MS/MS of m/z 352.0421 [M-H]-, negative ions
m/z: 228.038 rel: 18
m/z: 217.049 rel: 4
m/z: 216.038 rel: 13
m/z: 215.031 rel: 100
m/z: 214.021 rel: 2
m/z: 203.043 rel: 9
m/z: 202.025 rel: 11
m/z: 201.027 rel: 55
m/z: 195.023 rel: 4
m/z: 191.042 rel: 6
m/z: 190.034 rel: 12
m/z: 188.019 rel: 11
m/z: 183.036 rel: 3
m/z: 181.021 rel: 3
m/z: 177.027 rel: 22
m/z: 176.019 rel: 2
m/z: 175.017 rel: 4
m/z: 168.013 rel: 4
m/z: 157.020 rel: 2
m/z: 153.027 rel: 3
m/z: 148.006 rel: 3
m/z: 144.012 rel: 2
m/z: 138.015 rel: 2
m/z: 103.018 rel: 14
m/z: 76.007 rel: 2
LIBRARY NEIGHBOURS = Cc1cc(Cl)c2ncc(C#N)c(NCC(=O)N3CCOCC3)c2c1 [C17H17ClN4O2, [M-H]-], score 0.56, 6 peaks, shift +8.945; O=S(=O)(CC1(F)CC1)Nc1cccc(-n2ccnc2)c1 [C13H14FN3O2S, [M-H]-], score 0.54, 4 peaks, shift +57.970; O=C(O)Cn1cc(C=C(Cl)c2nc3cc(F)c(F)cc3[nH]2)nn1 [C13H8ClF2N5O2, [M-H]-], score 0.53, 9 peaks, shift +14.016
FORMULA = C14H10ClF2N5O2
FRAGMENTS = 177.027 C9H3F2N2-
NAME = methyl 2-{4-[2-chloro-2-(5,6-difluoro-1H-1,3-benzodiazol-2-yl)ethenyl]-1H-1,2,3-triazol-1-yl}acetate
SMILES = COC(=O)Cn1cc(C=C(Cl)c2nc3cc(F)c(F)cc3[nH]2)nn1
INSTRUMENT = Bruker timsTOF Pro 2
COLLISION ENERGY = 60 eV
CCS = 182.9
